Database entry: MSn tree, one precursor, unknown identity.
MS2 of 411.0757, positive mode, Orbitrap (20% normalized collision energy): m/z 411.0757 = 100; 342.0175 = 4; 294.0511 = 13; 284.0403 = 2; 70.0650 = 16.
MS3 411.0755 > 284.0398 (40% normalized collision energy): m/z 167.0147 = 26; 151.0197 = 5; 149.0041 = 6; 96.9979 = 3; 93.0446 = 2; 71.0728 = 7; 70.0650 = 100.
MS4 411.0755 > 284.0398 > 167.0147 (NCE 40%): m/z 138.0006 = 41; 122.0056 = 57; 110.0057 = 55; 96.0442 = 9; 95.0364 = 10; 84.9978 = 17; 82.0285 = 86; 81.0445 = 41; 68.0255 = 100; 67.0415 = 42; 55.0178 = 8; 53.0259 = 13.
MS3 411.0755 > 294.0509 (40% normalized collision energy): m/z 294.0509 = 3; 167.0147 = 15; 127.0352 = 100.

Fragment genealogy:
C17H17F2N4O2S2+ -(C7H5F2)-> C10H12N4O2S2+
{"adduct": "[M+H]+", "formula": "C17H16F2N4O2S2", "name": "1-[(3-{[(3,5-DIFLUOROPHENYL)METHYL]SULFANYL}-[1,2,4]TRIAZOLO[4,3-A]PYRIDIN-8-YL)SULFONYL]PYRROLIDINE", "smiles": "O=S(=O)(c1cccn2c(SCc3cc(F)cc(F)c3)nnc12)N1CCCC1"}
